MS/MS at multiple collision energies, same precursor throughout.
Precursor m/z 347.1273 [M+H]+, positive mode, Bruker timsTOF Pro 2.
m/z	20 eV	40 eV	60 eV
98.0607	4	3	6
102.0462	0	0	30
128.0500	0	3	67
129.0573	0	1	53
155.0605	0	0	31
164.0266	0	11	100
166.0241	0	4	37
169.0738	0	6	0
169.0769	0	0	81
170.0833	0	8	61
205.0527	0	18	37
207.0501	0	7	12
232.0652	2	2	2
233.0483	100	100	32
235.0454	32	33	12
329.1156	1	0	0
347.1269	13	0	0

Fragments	233.0483 C12H10ClN2O+, 205.0527 C11H10ClN2+, 170.0833 C11H10N2+, 169.0769 C11H9N2+, 155.0605 C10H7N2+, 129.0573 C9H7N+, 128.0500 C9H6N+
Formula	C17H19ClN4O2
Name	4-(4-chloro-3,5-dimethyl-1H-pyrazol-1-yl)-N-(3-methyl-2-oxopyrrolidin-3-yl)benzamide
Smiles	Cc1nn(-c2ccc(C(=O)NC3(C)CCNC3=O)cc2)c(C)c1Cl
